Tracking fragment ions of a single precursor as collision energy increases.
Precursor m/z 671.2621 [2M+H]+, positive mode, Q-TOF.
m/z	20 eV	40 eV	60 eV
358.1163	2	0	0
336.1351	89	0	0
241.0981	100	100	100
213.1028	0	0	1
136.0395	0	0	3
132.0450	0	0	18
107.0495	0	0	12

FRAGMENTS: 336.1351 C19H18N3O3+, 241.0981 C14H13N2O2+, 132.0450 C8H6NO+
FORMULA: C19H17N3O3
SMILES: O=C(Nc1ccc(Cn2ccccc2=O)cc1)c1cc(C2CC2)on1
